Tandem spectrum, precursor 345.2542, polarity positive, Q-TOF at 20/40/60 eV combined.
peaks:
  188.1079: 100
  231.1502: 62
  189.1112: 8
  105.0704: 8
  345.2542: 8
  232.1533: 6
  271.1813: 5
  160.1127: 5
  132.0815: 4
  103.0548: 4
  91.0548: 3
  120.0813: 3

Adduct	[M+H]+
Formula	C21H32N2O2
Fragments	271.1813 C17H23N2O+, 231.1502 C14H19N2O+, 188.1079 C12H14NO+, 160.1127 C11H14N+, 105.0704 C8H9+
Diagnostic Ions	91.0548 = benzyl/tropylium
Smiles	CC1(C)CC(NCc2ccc(CN3CCCC3=O)cc2)CC(C)(C)O1
